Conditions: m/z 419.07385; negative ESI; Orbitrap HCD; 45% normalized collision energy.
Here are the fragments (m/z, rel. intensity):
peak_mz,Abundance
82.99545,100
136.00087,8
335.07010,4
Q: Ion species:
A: [M-H]-
Q: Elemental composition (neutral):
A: C19H20N2O5S2
Q: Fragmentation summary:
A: 335.07010 C15H15N2O5S-; 82.99545 C4H3S-
Q: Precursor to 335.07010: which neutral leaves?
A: C4H4S
Q: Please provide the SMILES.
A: O=C(NC1CC2CC1CN2S(=O)(=O)c1ccc2c(c1)OCCO2)c1cccs1
